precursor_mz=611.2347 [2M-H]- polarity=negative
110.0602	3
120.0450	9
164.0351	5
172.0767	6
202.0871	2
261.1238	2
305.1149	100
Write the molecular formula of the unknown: C15H18N2O5
Unsaturation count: 8
What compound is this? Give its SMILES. NC(=O)CC1(NC(=O)c2ccc(C(=O)O)cc2)CCOCC1
Instrument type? Bruker timsTOF Pro 2
Energy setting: 20/40/60 eV combined
CCS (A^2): 249.9
